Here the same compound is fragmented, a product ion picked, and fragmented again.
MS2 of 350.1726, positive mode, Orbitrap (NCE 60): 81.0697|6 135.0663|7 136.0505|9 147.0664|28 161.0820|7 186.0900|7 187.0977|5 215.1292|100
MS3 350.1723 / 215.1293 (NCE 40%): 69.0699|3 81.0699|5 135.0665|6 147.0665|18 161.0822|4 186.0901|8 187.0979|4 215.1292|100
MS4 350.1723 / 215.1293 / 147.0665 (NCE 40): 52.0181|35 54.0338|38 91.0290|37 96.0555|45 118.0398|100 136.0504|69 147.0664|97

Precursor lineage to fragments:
C18H20N7O+, minus C6H5N3O gives C12H15N4+, minus C5H8 gives C7H7N4+
1. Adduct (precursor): [M+H]+
2. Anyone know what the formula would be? C18H19N7O
3. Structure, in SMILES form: c1cn2nc(OCC3CCN(c4ccn5nccc5n4)CC3)ccc2n1
